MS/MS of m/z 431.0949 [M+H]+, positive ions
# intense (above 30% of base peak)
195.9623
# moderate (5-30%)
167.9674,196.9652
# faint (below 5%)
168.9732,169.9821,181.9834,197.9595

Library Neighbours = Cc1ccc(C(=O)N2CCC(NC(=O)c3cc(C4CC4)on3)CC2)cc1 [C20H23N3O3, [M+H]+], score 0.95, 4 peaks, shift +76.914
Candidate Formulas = C20H19ClN4O3S (+2.3 ppm), C26H20ClO2P (-3.1 ppm), C10H22F3N4O7PS (-5.3 ppm), C10H21ClF2N4O10 (-8.8 ppm); 312 CHNOPSFCl formulas within 10 ppm
Formula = C20H19ClN4O3S
Smiles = O=C(C)Nc1ccc(NC(=O)CN(CC)C(=O)c2cc3c(Cl)cncc3s2)cc1
Name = 2-(1-{4-chlorothieno[2,3-c]pyridin-2-yl}-N-ethylformamido)-N-(4-acetamidophenyl)acetamide
Instrument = Bruker timsTOF Pro 2
Collision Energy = 60 eV
Ccs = 188.5
